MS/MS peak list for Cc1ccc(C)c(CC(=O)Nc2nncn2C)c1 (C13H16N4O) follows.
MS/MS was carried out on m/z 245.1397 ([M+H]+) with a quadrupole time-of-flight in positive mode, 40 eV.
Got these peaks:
91.0549 0.11 C7H7+, 99.0673 1.00 C3H7N4+, 117.0703 0.04 C9H9+, 119.0864 0.57 C9H11+
Ion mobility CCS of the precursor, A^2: 154.5
